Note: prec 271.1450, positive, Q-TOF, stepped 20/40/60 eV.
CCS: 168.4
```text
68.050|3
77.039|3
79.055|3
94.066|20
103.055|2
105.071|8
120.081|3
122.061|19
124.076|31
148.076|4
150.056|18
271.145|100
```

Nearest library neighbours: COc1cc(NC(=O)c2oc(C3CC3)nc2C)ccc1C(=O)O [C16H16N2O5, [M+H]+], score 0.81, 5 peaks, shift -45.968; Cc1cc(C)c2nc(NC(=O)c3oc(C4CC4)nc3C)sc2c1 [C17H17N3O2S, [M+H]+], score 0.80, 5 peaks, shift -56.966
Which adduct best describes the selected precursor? [M+H]+
Neutral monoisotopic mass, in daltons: 270.1368
What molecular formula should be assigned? C16H18N2O2
Report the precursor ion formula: C16H19N2O2+
Key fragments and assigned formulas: 124.076 C7H10NO+, 122.061 C7H8NO+, 94.066 C6H8N+
Substructures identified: amide, benzene ring
Report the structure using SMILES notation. Cc1cccc(NC(=O)c2oc(C3CC3)nc2C)c1C
